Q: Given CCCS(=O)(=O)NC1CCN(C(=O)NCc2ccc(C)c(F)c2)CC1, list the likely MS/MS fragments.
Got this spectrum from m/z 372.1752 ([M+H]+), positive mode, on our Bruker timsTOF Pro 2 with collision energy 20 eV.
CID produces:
84.081	207
114.092	58
123.061	867
125.072	80
127.087	72
136.043	26
141.103	228
190.090	87
207.117	615
233.096	976
249.140	74
250.123	255
282.117	999
295.111	36
327.138	406
372.176	679
